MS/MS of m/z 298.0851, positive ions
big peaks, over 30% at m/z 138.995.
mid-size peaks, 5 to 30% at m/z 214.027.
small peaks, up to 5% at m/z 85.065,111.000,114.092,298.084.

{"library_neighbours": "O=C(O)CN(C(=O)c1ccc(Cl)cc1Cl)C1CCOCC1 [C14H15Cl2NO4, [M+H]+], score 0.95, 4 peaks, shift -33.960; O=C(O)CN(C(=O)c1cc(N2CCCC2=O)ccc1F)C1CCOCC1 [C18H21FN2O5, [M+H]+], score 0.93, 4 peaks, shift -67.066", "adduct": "[M+H]+", "neutral_mass": "297.0768", "candidate_formulas": "C14H16ClNO4 (+3.5 ppm), C11H13FN5O2P (-4.3 ppm), C10H20NO5PS (-7.3 ppm), C15H17ClFNS (+8.1 ppm), C7H13ClFN7O3 (+8.7 ppm); 45 CHNOPSFCl formulas within 10 ppm", "formula": "C14H16ClNO4", "smiles": "c1cccc(Cl)c1C(=O)N(CC(=O)O)C1CCOCC1", "instrument": "Bruker timsTOF Pro 2", "collision_energy": "20 eV", "ccs": "160.5"}
